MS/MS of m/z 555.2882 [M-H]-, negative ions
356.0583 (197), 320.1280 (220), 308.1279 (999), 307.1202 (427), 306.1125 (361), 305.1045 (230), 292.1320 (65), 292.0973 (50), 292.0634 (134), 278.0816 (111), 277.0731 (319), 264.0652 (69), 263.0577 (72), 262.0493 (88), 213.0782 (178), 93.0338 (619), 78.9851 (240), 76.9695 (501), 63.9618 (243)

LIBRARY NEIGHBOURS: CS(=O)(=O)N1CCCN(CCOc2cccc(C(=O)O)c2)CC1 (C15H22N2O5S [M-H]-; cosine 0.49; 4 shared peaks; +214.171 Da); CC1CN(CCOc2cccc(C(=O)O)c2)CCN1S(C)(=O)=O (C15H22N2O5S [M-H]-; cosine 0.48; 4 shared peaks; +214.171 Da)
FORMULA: C31H44N2O5S
CLASS: Carbonyl compounds
SMILES: c1(NS(C)(=O)=O)ccc2oc(CCCC)c(C(=O)c3ccc(OCCCN(CCCC)CCCC)cc3)c2c1
NAME: Dronedarone
INSTRUMENT: Orbitrap ID-X
COLLISION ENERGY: NCE 60
